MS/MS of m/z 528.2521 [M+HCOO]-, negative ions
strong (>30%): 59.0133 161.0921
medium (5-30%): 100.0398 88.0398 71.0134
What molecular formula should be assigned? C18H37N5O10
Major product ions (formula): 100.0398 C4H6NO2-, 88.0398 C3H6NO2-, 71.0134 C3H3O2-, 59.0133 C2H3O2-
Indicative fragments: 59.0133 = acetate or sugar cross-ring ion
Molecule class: Organic oxygen compounds > Organooxygen compounds > Carbohydrates and carbohydrate conjugates
Suggested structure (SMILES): NCC1OC(OC2C(N)CC(N)C(OC3OC(CO)C(O)C(N)C3O)C2O)C(N)C(O)C1O
Identified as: bekanamycin
Organisms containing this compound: Streptomyces kanamyceticus
Instrument: Orbitrap ID-X
Collision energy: NCE 60
